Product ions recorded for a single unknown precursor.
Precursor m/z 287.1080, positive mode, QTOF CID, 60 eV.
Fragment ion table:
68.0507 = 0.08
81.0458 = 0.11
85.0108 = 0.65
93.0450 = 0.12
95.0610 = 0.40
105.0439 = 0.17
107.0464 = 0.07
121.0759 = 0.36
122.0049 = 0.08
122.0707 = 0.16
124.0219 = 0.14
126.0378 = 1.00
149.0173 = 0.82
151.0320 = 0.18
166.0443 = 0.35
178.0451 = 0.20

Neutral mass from [M+H]+: 287.1080 - 1.0073 = 286.1007 Da.
39 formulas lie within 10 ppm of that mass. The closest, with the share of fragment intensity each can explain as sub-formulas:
C10H15FN6OS -1.7 ppm, 99%
C13H14N6S +2.3 ppm, 99%
C12H19ClN4S -4.1 ppm, 99%
C10H12F2N6O2 +6.1 ppm, 99%
C10H18N6S2 -9.5 ppm, 99%
On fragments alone C13H14N6S and C10H18N6S2 are a draw. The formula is C13H14N6S (+2.3 ppm, RDBE 10).
Product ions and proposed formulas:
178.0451 C8H8N3S+, loss of C5H7N3
166.0443 C7H8N3S+, loss of C6H7N3
151.0320 C7H7N2S+, loss of C6H8N4
149.0173 C7H5N2S+, loss of C6H10N4
122.0707 C6H8N3+, loss of C7H7N3S
105.0439 C6H5N2+, loss of C7H10N4S
95.0610 C5H7N2+, loss of C8H8N4S
These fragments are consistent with 1-methyl-5-{5-methylthieno[2,3-d]pyrimidin-4-yl}-1H,4H,5H,6H-pyrrolo[3,4-c]pyrazol-3-amine, C13H14N6S (Cc1csc2ncnc(N3Cc4c(N)nn(C)c4C3)c12).
